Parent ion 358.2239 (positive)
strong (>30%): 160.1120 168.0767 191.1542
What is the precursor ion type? [M+H]+
What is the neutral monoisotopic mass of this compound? 357.2165
Formula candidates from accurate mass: C19H27N5O2 (+0.4 ppm), C16H28FN5O3 (-2.8 ppm), C17H32N3O3P (-4.2 ppm); 16 CHNOPSFCl formulas within 5 ppm
Identify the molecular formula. C19H27N5O2
Structure, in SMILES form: COCCn1ccc(NC(=O)N(C)C2CCCN(c3ccccc3)C2)n1
Which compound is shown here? 3-[1-(2-methoxyethyl)-1H-pyrazol-3-yl]-1-methyl-1-(1-phenylpiperidin-3-yl)urea
Which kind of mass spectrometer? Orbitrap ID-X
Which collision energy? NCE 20
